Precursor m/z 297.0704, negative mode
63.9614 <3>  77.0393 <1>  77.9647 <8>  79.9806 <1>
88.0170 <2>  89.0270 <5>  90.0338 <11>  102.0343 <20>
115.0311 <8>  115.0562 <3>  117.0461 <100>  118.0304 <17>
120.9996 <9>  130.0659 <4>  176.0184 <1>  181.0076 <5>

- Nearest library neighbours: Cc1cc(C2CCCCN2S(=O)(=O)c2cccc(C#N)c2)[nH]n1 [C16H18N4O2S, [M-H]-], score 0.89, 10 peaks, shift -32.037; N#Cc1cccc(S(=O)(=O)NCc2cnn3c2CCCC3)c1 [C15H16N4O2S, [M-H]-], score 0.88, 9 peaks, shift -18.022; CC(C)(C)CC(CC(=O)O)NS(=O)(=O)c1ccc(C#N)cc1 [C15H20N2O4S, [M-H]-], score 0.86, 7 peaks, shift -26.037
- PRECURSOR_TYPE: [M-H]-
- Candidate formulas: C16H14N2O2S (+0.3 ppm), C8H18N4O4S2 (+2.4 ppm), C14H19O3PS (-5.3 ppm), C12H14N2O7 (-8.1 ppm), C9H14F3N4O2P (-10.0 ppm); 54 CHNOPSFCl formulas within 10 ppm
- Elemental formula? C16H14N2O2S
- Determine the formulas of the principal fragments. 120.9996 C6H3NS-, 102.0343 C7H4N-, 77.9647 NO2S-
- SMILES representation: N#Cc1cccc(S(=O)(=O)NC2CCc3ccccc32)c1
- MS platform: Bruker timsTOF Pro 2
- CE: 60 eV
- Collision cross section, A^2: 167.9
